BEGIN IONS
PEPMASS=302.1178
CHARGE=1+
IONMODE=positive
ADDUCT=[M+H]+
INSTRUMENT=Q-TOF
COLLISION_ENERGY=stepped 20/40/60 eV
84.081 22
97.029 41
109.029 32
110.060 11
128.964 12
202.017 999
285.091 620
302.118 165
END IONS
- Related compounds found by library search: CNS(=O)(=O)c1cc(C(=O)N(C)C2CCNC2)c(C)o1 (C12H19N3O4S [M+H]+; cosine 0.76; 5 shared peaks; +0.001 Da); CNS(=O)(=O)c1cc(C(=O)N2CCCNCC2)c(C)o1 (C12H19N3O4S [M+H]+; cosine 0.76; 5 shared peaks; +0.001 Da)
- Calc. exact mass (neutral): 301.1096
- Possible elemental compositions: C12H19N3O4S (+3.0 ppm), C11H21ClFNO5 (+4.3 ppm), C14H17F2NO4 (-6.8 ppm), C11H22F2NO2PS (+9.4 ppm); 41 CHNOPSFCl formulas within 10 ppm
- What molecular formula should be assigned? C12H19N3O4S
- Label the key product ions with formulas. 285.091 C12H17N2O4S+, 202.017 C7H8NO4S+, 109.029 C6H5O2+
- Which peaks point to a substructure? 84.081 = tetrahydropyridinium (piperidine type)
- Propose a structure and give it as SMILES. CNS(=O)(=O)c1cc(C(=O)N2CCCC(N)C2)c(C)o1
- Compound: 4-(3-aminopiperidine-1-carbonyl)-N,5-dimethylfuran-2-sulfonamide
